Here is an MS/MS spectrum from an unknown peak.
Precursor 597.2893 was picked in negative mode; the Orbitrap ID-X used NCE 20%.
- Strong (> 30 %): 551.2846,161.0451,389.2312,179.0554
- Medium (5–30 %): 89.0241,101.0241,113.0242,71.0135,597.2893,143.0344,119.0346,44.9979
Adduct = [M+HCOO]-
Formula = C29H44O10
Smiles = CC12CCC(OC3OC(CO)C(O)C(O)C3O)CC1(O)CCC1C2CCC2(C)C(C3=CC(=O)OC3)CCC12O
Main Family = Apocynaceae
